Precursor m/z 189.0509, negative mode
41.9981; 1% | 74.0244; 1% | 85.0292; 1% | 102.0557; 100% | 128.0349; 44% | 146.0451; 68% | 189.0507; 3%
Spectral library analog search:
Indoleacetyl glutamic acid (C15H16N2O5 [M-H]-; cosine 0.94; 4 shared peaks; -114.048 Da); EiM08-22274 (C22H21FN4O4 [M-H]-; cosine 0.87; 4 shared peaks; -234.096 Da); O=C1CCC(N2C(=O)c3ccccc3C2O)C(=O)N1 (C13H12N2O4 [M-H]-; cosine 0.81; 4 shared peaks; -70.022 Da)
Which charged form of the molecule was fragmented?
[M-H]-
If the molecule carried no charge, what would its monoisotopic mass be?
190.0590
Formula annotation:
C6H10N2O5
Identify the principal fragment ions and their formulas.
146.0451 C5H8NO4-; 128.0349 C5H6NO3-; 102.0557 C4H8NO2-
Resolved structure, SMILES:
O=C(N)NC(CCC(=O)O)C(=O)O
Proper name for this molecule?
Carglumic acid
Detected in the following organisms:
Homo sapiens, Caenorhabditis elegans
Which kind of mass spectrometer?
Orbitrap ID-X, MSn scans merged into one pseudo-MS2
Energy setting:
merged NCE 15/20/40/60
